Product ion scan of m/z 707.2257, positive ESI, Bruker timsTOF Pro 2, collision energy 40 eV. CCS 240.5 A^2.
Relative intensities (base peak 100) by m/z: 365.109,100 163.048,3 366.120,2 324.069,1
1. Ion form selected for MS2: [2M+Na]+
2. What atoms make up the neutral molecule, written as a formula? C16H17F3N2O3
